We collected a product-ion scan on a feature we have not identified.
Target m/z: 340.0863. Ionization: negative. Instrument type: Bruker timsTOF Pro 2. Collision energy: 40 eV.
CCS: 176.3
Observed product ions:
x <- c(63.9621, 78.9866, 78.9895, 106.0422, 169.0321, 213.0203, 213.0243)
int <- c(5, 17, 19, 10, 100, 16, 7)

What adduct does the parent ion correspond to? [M-H]-
Calc. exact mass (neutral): 341.0933
Identify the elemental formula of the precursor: C15H18NO6S-
Molecular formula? C15H19NO6S
Substance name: 2-[4-(3-methanesulfonyl-4-methylbenzoyl)morpholin-2-yl]acetic acid
Structure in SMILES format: Cc1ccc(C(=O)N2CCOC(CC(=O)O)C2)cc1S(C)(=O)=O
